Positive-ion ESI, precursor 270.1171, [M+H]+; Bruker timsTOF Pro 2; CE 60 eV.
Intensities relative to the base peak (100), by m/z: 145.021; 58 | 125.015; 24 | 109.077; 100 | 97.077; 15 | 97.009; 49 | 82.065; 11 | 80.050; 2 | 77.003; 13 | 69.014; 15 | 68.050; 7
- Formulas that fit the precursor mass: C10H20FNO4S (+0.4 ppm), C11H13F2N5O (+3.7 ppm), C14H12FN5 (+8.0 ppm), C10H15N5O4 (-9.6 ppm); 18 CHNOPSFCl formulas within 10 ppm
- Top-ranked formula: C11H13F2N5O
- Structure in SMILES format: Cc1n[nH]c(C)c1CNC(=O)c1cc(C(F)F)[nH]n1
